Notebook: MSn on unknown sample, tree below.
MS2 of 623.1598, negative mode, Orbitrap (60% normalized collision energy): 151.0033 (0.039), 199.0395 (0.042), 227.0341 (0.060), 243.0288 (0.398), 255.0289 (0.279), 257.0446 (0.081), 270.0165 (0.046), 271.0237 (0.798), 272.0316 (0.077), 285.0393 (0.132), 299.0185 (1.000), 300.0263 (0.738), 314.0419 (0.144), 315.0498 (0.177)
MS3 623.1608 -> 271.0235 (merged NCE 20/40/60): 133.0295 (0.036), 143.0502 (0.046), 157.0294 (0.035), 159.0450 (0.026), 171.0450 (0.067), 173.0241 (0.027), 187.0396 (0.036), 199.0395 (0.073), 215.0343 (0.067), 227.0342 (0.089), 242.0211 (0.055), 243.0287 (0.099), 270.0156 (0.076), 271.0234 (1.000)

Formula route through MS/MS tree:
C28H31O16- -(C14H24O10)-> C14H7O6-
{"adduct": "[M-H]-", "formula": "C28H32O16", "class": "Phenylpropanoids and polyketides > Flavonoids > Flavonoid glycosides", "np_class": "Shikimates and Phenylpropanoids; Flavonoids; Flavonols", "smiles": "COc1cc(-c2oc3cc(O)cc(O)c3c(=O)c2OC2OC(COC3OC(C)C(O)C(O)C3O)C(O)C(O)C2O)ccc1O", "name": "Narcissoside"}
